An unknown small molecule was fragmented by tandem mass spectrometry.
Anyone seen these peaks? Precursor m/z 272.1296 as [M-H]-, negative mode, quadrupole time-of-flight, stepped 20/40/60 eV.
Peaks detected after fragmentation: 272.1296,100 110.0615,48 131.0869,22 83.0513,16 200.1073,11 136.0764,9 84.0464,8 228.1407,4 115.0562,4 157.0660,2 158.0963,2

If [M-H]- is correct, the neutral compound is 272.1296 + 1.0073 = 273.1369 Da.
Candidates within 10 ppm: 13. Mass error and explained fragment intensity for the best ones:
C16H19NO3 +1.4 ppm, 100%
C10H20N5O2P +5.2 ppm, 100%
C9H16FN7O2 +7.0 ppm, 100%
Fragment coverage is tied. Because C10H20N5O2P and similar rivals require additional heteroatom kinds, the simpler C16H19NO3 is chosen (+1.4 ppm; RDBE 8).
Fragment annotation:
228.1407 C15H18NO-, loss of carbon dioxide (CO2)
200.1073 C13H14NO-, loss of C3H4O2
136.0764 C8H10NO-, loss of C8H8O2
131.0869 C10H11-, loss of C6H7NO3
115.0562 C9H7-, loss of C7H11NO3
110.0615 C6H8NO-, loss of C10H10O2
84.0464 C4H6NO-, loss of C12H12O2
83.0513 C5H7O-, loss of C11H11NO2
Substructures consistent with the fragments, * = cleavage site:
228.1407 *C1CC1C(=O)N1CCCC1c1ccccc1C
200.1073 *C(*)C(=O)N1CCCC1c1ccccc1C
136.0764 *C1CC1C(=O)N1CCCC1*
131.0869 *CCC(*)c1ccccc1C
It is 2-[2-(2-methylphenyl)pyrrolidine-1-carbonyl]cyclopropane-1-carboxylic acid, C16H19NO3; SMILES string O=C(C1CC1C(=O)O)N1CCCC1c1ccccc1C.
